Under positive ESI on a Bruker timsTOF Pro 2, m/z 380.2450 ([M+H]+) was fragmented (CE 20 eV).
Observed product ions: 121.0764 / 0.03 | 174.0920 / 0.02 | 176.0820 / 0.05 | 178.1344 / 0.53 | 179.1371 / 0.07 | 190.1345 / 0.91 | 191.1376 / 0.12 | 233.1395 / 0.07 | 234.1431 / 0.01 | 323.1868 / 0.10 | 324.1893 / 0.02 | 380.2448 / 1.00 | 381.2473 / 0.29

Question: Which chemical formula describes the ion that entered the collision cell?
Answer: C22H30N5O+
Question: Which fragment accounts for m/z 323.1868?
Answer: C19H23N4O+
Question: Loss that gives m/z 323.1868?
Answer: C3H7N
Question: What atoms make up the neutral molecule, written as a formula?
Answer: C22H29N5O
Question: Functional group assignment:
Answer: tertiary amine; urea; benzene ring; pyridine; piperazine
Question: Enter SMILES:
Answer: Cc1ccc2c(c1)CCN(C(=O)NCc1ccc(N3CCN(C)CC3)nc1)C2
